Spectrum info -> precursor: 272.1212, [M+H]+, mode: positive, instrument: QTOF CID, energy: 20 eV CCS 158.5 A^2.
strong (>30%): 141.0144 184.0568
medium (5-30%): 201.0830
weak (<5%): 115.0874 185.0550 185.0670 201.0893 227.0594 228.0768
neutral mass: 271.1132
precursor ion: C12H16F2N3O2+
fragments: 201.0830 C9H11F2N2O+; 184.0568 C9H8F2NO+; 141.0144 C7H3F2O+
formula: C12H15F2N3O2
groups: amide; urea; benzene ring; aryl fluoride
smiles: CCNC(=O)NCCNC(=O)c1ccc(F)cc1F
